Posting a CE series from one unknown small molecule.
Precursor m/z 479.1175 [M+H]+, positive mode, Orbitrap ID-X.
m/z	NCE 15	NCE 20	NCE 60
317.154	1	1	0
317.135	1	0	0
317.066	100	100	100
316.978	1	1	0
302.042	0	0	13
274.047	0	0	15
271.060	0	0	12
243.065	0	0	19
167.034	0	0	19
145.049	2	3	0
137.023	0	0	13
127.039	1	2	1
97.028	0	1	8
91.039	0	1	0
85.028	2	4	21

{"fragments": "317.066 C16H13O7+; 302.042 C15H10O7+; 274.047 C14H10O6+; 271.060 C15H11O5+; 243.065 C14H11O4+; 85.028 C4H5O2+", "formula": "C22H22O12", "class": "Flavonoid glycosides", "smiles": "COc1cc(O)c2c(=O)c(OC3OC(CO)C(O)C(O)C3O)c(-c3ccc(O)c(O)c3)oc2c1", "name": "Rhamnetin 3-O-", "reported_from": "Oxytropis strobilacea, Oxytropis racemosa"}
